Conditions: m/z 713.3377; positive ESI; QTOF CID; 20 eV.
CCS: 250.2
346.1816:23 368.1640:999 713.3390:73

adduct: [2M+Na]+
formula: C20H24FNO3
rdbe: 9
